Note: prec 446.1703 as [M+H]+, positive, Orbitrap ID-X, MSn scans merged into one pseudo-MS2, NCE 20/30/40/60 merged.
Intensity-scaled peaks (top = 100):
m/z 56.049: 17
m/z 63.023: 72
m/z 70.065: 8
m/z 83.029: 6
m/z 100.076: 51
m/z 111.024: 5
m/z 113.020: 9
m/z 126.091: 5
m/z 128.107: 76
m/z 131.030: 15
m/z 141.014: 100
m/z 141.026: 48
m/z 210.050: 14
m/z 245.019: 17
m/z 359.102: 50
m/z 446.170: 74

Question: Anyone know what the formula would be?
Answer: C23H25F2N3O2S
Question: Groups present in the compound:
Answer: amide, tertiary amine, benzene ring, morpholine, thiazole, aryl fluoride
Question: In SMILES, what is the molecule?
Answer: Cc1ccc(C)c2sc(N(CCCN3CCOCC3)C(=O)c3ccc(F)cc3F)nc12
